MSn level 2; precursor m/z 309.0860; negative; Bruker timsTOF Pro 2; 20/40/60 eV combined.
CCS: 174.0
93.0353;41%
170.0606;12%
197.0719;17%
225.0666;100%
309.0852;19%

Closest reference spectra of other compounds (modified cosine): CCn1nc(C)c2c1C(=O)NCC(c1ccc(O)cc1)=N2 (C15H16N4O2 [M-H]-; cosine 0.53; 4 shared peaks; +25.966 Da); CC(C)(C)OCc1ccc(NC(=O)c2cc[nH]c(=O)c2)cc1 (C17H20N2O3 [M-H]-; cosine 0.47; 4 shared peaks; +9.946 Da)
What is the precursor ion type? [M-H]-
Formula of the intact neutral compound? C15H13F3N2O2
Detected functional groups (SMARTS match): amide, benzene ring, pyridine, trifluoromethyl
What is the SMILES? O=C(CC(F)(F)F)NCc1ccc(Oc2ccccc2)nc1
Known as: 3,3,3-trifluoro-N-[(6-phenoxypyridin-3-yl)methyl]propanamide
